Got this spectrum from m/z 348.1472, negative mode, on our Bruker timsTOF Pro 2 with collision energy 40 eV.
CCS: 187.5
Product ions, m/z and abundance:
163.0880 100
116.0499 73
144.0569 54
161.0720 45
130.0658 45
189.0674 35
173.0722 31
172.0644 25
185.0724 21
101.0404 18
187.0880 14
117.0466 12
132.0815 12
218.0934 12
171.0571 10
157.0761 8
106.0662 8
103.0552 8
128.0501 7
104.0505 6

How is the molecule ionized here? [M-H]-. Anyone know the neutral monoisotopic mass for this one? 349.1539. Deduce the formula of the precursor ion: C19H18N5O2-. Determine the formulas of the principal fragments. 163.0880 C9H11N2O-; 144.0569 C8H6N3-; 116.0499 C8H6N-. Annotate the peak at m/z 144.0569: C8H6N3-. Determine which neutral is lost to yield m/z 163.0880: C10H7N3O. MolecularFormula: C19H19N5O2. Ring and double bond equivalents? 13. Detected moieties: amide; benzene ring. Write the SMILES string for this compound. O=C(CNC(=O)Cn1cc(-c2ccccc2)nn1)NCc1ccccc1.
